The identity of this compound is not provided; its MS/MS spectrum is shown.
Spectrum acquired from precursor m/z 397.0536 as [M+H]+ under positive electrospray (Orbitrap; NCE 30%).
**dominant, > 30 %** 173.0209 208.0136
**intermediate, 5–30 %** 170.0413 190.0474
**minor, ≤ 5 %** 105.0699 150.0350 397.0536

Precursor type [M+H]+; M(neutral) = 397.0536 - 1.0073 = 396.0463 Da.
Mass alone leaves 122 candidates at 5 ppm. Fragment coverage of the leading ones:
C16H11ClF6N2O -0.2 ppm, 100%
C13H9FN6O8 -0.7 ppm, 100%
C14H21O7PS2 -0.8 ppm, 100%
Although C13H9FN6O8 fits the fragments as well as C16H11ClF6N2O does, the formula is C16H11ClF6N2O (-0.2 ppm, RDBE 9).
Fragments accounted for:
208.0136 C8H6ClF3N+, loss of C8H6F3NO
190.0474 C8H7F3NO+, loss of C8H5ClF3N
173.0209 C8H4F3O+, loss of C8H8ClF3N2
170.0413 C8H6F2NO+, loss of C8H6ClF4N
Classification: Trifluoromethylbenzenes
The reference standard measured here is Fluopyram, C16H11ClF6N2O, O=C(NCCc1ncc(C(F)(F)F)cc1Cl)c1ccccc1C(F)(F)F.
